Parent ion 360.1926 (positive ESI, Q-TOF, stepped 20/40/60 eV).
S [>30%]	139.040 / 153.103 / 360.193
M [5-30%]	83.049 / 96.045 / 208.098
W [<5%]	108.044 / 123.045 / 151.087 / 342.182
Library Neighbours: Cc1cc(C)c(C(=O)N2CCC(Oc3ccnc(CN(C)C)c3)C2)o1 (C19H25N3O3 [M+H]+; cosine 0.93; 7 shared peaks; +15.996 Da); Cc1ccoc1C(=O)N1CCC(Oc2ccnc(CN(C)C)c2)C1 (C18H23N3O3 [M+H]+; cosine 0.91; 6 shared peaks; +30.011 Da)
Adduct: [M+H]+
Formula: C19H25N3O4
Smiles: c1(CO)cc(C)c(C(=O)N2CCC(Oc3ccnc(CN(C)C)c3)C2)o1
Name: {5-[3-({2-[(dimethylamino)methyl]pyridin-4-yl}oxy)pyrrolidine-1-carbonyl]-4-methylfuran-2-yl}methanol
